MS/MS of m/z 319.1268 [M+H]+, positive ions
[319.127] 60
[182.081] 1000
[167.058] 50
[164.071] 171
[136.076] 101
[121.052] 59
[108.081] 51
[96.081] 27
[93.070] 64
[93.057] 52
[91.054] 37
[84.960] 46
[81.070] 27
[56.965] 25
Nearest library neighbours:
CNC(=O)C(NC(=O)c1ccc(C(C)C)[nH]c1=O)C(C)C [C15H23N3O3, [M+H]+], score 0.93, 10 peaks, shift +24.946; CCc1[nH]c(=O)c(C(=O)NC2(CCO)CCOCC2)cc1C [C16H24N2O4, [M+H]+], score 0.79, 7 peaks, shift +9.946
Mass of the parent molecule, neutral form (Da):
318.1191
Formula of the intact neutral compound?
C14H17F3N2O3
Assigned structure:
CC(C)c1ccc(C(=O)N2CCOC(C(F)(F)F)C2)c(=O)[nH]1
Instrument:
Orbitrap ID-X, MSn scans merged into one pseudo-MS2
CE:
merged NCE 20/30/40/60
